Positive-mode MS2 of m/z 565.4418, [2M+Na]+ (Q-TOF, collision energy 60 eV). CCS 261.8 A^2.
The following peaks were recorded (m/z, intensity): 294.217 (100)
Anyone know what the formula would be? C14H29N3O2.
